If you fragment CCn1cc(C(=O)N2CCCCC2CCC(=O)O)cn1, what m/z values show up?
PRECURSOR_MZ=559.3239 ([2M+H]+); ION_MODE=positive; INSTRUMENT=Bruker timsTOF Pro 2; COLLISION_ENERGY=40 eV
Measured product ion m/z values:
质荷比|相对强度
95.0252|95
123.0569|745
140.1069|389
280.1647|999
CCS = 225.0
